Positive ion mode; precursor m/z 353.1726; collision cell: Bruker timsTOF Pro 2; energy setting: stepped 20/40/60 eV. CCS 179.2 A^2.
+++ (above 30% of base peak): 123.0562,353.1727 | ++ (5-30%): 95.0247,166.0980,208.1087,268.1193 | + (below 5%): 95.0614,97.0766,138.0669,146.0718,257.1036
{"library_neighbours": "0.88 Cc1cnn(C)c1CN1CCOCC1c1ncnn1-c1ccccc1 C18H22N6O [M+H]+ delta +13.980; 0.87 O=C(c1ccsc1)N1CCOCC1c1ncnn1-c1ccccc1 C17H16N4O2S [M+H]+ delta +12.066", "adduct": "[M+H]+", "formula": "C18H20N6O2", "smiles": "CCn1ccnc1C(=O)N1CCOCC1c1ncnn1-c1ccccc1"}
